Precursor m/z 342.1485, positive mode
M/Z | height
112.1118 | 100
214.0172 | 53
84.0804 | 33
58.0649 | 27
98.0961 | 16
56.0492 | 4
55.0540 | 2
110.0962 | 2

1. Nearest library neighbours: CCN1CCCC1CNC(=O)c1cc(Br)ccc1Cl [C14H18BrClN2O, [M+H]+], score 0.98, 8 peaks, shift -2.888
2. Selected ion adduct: [M+H]+
3. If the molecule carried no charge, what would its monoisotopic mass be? 341.1409
4. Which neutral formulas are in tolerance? C15H23N3O4S (+0.9 ppm), C12H24FN3O5S (-2.5 ppm), C18H19F4NO (+2.8 ppm), C16H16FN7O (+3.5 ppm), C14H28ClNO4S (-4.5 ppm); 29 CHNOPSFCl formulas within 5 ppm
5. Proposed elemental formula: C15H23N3O4S
6. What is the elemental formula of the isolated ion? C15H24N3O4S+
7. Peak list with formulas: 214.0172 C8H8NO4S+, 112.1118 C7H14N+, 98.0961 C6H12N+, 84.0804 C5H10N+, 58.0649 C3H8N+
8. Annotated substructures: amide; methoxy; tertiary amine; sulfonamide; benzene ring; pyrrolidine
9. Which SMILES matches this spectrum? CCN1CCCC1CNC(=O)c1cc(S(N)(=O)=O)ccc1OC
10. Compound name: Levosulpiride
11. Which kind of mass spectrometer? Orbitrap ID-X
12. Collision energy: NCE 60%
